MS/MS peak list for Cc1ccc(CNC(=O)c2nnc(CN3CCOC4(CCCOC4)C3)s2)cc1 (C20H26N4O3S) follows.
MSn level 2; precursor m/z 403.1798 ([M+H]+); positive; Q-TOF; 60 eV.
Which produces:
strong (>30%): 86.0606 100.0762 170.1187
medium (5-30%): 71.0497 112.0762 125.0841 138.0918
weak (<5%): 70.0654 71.0732 79.0544 81.0703 84.0809 97.0654 99.0447 105.0707 113.0606 126.0913 127.0760 140.1077 142.1230
CCS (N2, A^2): 208.5
